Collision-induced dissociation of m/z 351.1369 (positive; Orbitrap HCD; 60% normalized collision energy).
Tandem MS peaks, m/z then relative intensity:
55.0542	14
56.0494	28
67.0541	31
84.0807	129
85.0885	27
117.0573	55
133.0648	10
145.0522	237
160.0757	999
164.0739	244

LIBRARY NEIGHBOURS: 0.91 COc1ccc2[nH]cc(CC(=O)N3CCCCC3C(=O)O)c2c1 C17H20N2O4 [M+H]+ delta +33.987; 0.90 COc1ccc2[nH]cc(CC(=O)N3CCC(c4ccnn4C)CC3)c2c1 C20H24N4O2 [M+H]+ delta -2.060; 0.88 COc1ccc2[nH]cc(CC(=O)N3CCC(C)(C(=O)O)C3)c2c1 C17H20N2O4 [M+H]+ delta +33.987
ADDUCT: [M+H]+
FORMULA: C17H22N2O4S
FRAGMENTS: 164.0739 C6H14NO2S+, 160.0757 C10H10NO+, 145.0522 C9H7NO+, 117.0573 C8H7N+, 84.0807 C5H10N+
GROUPS: amide; sulfone; methoxy; benzene ring; indole; pyrrolidine
SMILES: COc1ccc2[nH]cc(CC(=O)N3CCC(CS(C)(=O)=O)C3)c2c1
